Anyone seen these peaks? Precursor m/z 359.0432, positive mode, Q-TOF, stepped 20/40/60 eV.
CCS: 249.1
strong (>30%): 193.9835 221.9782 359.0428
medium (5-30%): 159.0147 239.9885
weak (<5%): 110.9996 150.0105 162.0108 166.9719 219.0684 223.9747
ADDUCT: [M+H]+
FORMULA: C15H13ClF2N2O2S
SMILES: O=C(c1csc(-c2cccc(Cl)c2)n1)N1CCOC(C(F)F)C1
